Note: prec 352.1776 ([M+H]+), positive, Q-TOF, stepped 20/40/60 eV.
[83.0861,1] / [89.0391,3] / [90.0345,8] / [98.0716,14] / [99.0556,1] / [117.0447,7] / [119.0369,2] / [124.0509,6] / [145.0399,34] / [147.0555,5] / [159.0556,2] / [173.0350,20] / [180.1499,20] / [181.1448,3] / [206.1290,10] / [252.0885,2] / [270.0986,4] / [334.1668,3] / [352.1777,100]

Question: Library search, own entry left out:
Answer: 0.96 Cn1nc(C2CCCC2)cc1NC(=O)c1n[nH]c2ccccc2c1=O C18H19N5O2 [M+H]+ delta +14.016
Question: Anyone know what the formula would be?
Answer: C19H21N5O2
Question: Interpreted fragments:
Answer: 180.1499 C10H18N3+, 173.0350 C9H5N2O2+, 145.0399 C8H5N2O+
Question: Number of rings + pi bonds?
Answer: 12
Question: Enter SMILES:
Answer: Cn1nc(C2CCCCC2)cc1NC(=O)c1n[nH]c2ccccc2c1=O
